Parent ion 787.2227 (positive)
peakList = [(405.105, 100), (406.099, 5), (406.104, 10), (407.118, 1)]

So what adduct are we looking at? [2M+Na]+
Monoisotopic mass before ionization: 382.1163
Deduce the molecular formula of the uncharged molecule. C18H20F2N2O3S
Which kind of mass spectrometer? Bruker timsTOF Pro 2
CE: 20 eV
CCS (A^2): 251.0
